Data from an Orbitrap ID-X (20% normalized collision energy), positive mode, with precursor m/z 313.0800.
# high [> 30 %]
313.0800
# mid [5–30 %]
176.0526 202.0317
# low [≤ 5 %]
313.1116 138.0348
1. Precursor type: [M+H]+
2. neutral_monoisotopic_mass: 312.0733
3. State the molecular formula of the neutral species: C17H13FN2OS
4. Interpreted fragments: 202.0317 C11H8NOS+, 176.0526 C10H10NS+
5. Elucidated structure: c1cccc(NC(=O)c2ccc(-c3csc(C)n3)cc2)c1F
